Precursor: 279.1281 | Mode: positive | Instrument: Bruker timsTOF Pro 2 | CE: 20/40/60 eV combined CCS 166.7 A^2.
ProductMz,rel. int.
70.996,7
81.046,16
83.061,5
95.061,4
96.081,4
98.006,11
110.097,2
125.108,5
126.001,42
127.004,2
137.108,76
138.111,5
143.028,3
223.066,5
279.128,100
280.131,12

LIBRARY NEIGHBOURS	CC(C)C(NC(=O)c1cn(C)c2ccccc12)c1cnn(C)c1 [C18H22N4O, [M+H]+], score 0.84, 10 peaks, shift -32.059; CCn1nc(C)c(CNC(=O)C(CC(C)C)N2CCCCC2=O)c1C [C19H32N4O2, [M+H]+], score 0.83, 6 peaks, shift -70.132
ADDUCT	[M+H]+
NEUTRAL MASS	278.1201
FORMULA	C13H18N4OS
RDBE	7
GROUPS	amide; imidazole; thiazole
SMILES	Cc1ncsc1C(=O)NCc1nccn1CC(C)C
